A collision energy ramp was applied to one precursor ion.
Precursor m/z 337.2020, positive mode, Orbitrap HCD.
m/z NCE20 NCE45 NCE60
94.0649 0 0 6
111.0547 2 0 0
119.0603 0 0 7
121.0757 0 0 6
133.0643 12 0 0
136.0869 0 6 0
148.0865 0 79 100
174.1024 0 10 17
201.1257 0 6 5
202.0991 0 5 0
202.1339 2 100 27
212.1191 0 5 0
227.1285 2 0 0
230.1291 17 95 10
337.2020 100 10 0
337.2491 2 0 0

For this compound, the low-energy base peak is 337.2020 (C20H25N4O+) and the high-energy base peak is 148.0865 (C8H10N3+).
adduct: [M+H]+
fragments: 230.1291 C13H16N3O+; 202.1339 C12H16N3+; 174.1024 C10H12N3+; 148.0865 C8H10N3+; 133.0643 C9H9O+
formula: C20H24N4O
smiles: Cc1cccc(NC(=O)C2CCN(c3ccc(C4CC4)nn3)CC2)c1
